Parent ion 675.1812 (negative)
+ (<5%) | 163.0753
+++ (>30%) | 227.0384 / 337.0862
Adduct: [2M-H]-
Neutral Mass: 338.0936
Formula: C15H18N2O5S
Rdbe: 8
Smiles: Cc1noc(C)c1NS(=O)(=O)c1cc(C(=O)O)ccc1C(C)C
Instrument: Bruker timsTOF Pro 2
Collision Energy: 40 eV
Ccs: 243.9
